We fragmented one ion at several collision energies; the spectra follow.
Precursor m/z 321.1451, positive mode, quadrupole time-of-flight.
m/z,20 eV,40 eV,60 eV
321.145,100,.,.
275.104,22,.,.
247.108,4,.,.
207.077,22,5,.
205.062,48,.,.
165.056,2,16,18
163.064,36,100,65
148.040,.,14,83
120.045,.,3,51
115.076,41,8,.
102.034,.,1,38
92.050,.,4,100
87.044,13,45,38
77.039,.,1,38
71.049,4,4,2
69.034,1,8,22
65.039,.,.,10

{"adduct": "[M+H]+", "fragments": "275.104 C14H15N2O4+, 207.077 C10H11N2O3+, 205.062 C10H9N2O3+, 148.040 C8H6NO2+, 115.076 C6H11O2+, 87.044 C4H7O2+, 77.039 C6H5+, 69.034 C4H5O+", "formula": "C16H20N2O5", "smiles": "C1OCCC1(OCC)c1nnc(-c2ccc(OC)c(OC)c2)o1"}
